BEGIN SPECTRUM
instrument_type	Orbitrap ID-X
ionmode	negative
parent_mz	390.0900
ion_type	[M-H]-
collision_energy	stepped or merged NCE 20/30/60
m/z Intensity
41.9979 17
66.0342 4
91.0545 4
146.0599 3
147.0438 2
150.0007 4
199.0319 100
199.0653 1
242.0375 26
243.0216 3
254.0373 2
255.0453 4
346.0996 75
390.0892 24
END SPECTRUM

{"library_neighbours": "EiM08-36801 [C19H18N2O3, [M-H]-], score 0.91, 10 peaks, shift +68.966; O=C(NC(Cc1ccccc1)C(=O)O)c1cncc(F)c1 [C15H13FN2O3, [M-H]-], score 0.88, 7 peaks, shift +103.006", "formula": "C21H17N3O3S", "precursor_ion": "C21H16N3O3S-", "class": "Amino acids, peptides, and analogues", "smiles": "c1cccn1-c1nc2ccc(C(=O)NC(Cc3ccccc3)C(=O)O)cc2s1"}
